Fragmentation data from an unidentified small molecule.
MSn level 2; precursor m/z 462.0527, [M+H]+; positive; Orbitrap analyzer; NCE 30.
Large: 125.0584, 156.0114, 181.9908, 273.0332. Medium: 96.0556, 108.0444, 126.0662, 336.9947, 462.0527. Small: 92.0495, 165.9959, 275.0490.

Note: [M+H]+ assumed; M = 462.0527 - 1.0073 = 461.0454 Da.
Mass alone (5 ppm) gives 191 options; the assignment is C18H15N5O6S2, error -2.1 ppm, RDBE 14.
Explained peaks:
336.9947 C13H9N2O5S2+, loss of C5H7N3O
273.0332 C13H9N2O3S+, loss of C5H7N3O3S
181.9908 C7H4NO3S+, loss of C11H12N4O3S
156.0114 C6H6NO2S+, loss of C12H10N4O4S
126.0662 C5H8N3O+, loss of C13H8N2O5S2
125.0584 C5H7N3O+, loss of C13H9N2O5S2
96.0556 C4H6N3+, loss of C14H10N2O6S2
Into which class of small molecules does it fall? Benzenoids > Benzene and substituted derivatives > Benzenesulfonamides
Result: Necrosulfonamide | C18H15N5O6S2 | COc1nccnc1NS(=O)(=O)c1ccc(NC(=O)C=Cc2ccc([N+](=O)[O-])s2)cc1
